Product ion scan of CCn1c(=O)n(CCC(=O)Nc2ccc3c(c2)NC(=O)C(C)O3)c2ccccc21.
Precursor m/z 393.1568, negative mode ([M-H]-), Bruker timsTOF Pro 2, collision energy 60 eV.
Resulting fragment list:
mass/charge | Intensity
117.045 | 0.05
131.061 | 0.04
132.033 | 0.20
133.041 | 1.00
134.031 | 0.10
149.035 | 0.03
159.020 | 0.04
161.072 | 0.66
175.051 | 0.04
203.047 | 0.03
